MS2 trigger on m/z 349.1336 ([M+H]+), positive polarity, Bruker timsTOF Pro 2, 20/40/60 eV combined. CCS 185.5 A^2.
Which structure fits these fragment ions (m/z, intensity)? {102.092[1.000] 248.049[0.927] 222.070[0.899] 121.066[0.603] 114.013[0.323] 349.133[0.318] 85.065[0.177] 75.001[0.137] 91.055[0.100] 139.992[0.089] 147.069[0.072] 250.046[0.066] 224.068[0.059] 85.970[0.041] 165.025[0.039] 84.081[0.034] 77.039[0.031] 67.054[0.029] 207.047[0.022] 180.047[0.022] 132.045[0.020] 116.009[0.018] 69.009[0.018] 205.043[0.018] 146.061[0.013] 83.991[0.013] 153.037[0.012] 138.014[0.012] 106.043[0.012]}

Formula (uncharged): C16H20N4O3S. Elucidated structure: COc1cccc(Cc2nnc(NC(=O)NCC3CCCO3)s2)c1.
